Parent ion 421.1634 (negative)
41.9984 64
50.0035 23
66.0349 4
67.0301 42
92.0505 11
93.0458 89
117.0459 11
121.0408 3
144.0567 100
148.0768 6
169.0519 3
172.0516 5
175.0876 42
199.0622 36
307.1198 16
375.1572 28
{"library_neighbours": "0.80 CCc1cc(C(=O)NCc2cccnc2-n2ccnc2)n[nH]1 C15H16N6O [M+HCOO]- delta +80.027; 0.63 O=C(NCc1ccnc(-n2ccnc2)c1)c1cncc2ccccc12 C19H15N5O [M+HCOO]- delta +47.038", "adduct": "[M+HCOO]-", "formula": "C20H20N6O2", "smiles": "N(Cc1cccnc1-n1ccnc1)C(=O)Nc1cccc(C(=O)NC2CC2)c1", "instrument": "Orbitrap ID-X, MSn scans merged into one pseudo-MS2", "collision_energy": "merged NCE 15/20/40/60"}
